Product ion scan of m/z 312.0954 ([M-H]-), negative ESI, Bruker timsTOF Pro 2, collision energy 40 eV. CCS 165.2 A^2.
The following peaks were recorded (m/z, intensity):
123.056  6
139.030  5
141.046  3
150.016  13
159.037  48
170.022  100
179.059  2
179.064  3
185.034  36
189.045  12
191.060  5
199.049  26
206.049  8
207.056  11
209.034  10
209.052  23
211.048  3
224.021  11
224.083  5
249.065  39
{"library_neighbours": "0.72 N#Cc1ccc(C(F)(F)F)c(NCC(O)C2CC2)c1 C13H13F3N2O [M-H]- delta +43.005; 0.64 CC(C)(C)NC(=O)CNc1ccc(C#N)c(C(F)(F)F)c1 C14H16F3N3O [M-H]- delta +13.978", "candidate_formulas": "C19H17ClFN (-2.2 ppm), C12H11N9O2 (-2.9 ppm), C14H14F3N3O2 (-3.6 ppm), C15H21ClNO2P (+9.0 ppm); 48 CHNOPSFCl formulas within 10 ppm", "formula": "C14H14F3N3O2", "fragments": "249.065 C13H8F3N2-, 199.049 C9H6F3N2-, 185.034 C8H4F3N2-, 170.022 C8H3F3N-, 159.037 C9H4FN2-", "rdbe": "8", "groups": "amide, alcohol, aniline nitrogen, nitrile, benzene ring, piperidine, trifluoromethyl", "smiles": "N#Cc1ccc(C(F)(F)F)c(N2CCCC(O)(C(N)=O)C2)c1"}
